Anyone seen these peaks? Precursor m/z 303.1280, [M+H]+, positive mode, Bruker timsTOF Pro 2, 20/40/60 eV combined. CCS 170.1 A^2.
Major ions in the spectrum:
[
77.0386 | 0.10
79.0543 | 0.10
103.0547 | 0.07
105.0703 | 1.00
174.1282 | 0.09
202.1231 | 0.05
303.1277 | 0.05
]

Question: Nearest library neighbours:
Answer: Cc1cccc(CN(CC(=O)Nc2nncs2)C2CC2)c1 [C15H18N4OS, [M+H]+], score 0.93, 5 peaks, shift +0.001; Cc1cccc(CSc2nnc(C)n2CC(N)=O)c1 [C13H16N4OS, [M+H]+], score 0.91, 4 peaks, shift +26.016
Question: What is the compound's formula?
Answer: C15H18N4OS
Question: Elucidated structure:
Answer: Cc1ccc(CN(CC(=O)Nc2nncs2)C2CC2)cc1
